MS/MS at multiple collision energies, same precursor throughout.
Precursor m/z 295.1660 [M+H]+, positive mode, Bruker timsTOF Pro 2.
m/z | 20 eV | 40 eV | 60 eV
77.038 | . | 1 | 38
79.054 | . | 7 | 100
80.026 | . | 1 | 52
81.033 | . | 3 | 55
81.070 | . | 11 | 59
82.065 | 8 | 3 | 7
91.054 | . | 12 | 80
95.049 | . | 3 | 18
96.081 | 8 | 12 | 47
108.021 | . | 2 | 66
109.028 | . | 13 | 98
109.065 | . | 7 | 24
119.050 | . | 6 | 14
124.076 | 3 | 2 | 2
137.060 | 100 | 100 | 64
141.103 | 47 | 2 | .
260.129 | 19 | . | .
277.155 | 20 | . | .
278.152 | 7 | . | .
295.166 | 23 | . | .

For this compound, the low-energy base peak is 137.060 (C8H9O2+) and the high-energy base peak is 79.054 (C6H7+).
fragments: 277.155 C15H21N2O3+; 260.129 C15H18NO3+; 141.103 C7H13N2O+; 137.060 C8H9O2+; 119.050 C8H7O+; 109.065 C7H9O+; 109.028 C6H5O2+; 108.021 C6H4O2+
formula: C15H22N2O4
smiles: CCCc1occc1C(=O)N1CCCC(O)(CC(N)=O)C1
name: 2-[3-hydroxy-1-(2-propylfuran-3-carbonyl)piperidin-3-yl]acetamide
